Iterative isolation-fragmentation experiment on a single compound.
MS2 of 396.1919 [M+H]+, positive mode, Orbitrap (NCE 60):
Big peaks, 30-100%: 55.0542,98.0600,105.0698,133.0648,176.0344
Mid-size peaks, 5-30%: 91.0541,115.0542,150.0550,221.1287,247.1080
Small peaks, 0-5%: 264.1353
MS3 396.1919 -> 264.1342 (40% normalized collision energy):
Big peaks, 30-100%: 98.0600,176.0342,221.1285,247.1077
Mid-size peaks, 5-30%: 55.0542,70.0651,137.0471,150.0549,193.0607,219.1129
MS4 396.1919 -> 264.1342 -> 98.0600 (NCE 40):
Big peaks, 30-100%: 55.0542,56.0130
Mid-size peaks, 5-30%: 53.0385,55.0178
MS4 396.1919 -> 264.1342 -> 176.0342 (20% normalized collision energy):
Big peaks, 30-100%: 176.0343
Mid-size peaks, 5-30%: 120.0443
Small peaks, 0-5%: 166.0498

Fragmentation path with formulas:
C22H26N3O4+ -(C9H8O)-> C13H18N3O3+ -(C8H10N2O2)-> C5H8NO+
C22H26N3O4+ -(C9H8O)-> C13H18N3O3+ -(C4H12N2)-> C9H6NO3+
1. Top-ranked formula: C22H25N3O4
2. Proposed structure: COc1ccc(C(=O)N2CCCC2)cc1NC(=O)NC1c2ccccc2CC1O
